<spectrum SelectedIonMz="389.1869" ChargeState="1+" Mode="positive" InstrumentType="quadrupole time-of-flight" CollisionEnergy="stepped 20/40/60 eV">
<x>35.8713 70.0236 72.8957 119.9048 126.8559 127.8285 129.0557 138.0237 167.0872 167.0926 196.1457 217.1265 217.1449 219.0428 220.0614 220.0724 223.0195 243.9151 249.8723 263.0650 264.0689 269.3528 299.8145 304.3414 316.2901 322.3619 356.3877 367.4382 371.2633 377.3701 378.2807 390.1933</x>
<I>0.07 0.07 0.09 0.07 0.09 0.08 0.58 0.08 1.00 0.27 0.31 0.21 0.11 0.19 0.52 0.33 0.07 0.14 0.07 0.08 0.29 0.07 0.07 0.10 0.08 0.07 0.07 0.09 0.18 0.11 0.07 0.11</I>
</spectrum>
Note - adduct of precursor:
[M+H]+
Assignment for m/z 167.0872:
C13H11+
Which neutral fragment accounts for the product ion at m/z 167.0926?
C15H12NO
Molecular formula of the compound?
C24H24N2O3
2D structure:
CN(C(=O)CN1C(=O)C2CC=CCC2C1=O)C(c1ccccc1)c1ccccc1
Name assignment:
2-(1,3-dioxo-2,3,3a,4,7,7a-hexahydro-1H-isoindol-2-yl)-N-(diphenylmethyl)-N-methylacetamide
